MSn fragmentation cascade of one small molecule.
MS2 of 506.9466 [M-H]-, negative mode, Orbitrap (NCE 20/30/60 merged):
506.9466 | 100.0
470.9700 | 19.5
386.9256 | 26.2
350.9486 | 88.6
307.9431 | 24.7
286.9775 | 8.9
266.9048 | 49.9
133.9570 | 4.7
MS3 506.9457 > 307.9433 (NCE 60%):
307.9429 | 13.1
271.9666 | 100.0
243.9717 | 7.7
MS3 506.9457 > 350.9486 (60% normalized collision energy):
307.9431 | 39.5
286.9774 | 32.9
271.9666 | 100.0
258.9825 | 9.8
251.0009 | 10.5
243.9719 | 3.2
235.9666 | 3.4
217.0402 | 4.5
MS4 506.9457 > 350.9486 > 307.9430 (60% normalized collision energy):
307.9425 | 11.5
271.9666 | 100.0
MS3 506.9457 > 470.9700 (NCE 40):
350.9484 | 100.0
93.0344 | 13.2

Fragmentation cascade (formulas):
C22H11Cl4N2O4- -(ClH)-> C22H10Cl3N2O4-
Q: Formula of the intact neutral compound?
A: C22H12Cl4N2O4
Q: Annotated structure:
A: O=C(c1ccccc1O)c1[nH]c(Cl)c(Cl)c1-n1c(C(=O)c2ccccc2O)cc(Cl)c1Cl
Q: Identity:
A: Marinopyrrole A
